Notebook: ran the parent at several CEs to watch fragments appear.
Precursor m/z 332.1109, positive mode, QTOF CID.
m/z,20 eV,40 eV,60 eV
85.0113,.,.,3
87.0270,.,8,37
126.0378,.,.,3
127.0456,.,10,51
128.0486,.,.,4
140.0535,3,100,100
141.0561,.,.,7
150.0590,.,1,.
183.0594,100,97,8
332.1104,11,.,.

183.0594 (C8H11N2OS+) dominates at low energy and 140.0535 (C7H10NS+) at high energy.
ADDUCT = [M+H]+
FRAGMENTS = 183.0594 C8H11N2OS+, 140.0535 C7H10NS+, 127.0456 C6H9NS+, 87.0270 C4H7S+
FORMULA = C13H21N3O3S2
SMILES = Cc1nc(CCNC(=O)N2CCS(=O)(=O)CC2C)sc1C
NAME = N-[2-(4,5-dimethyl-1,3-thiazol-2-yl)ethyl]-3-methyl-1,1-dioxo-1lambda6-thiomorpholine-4-carboxamide
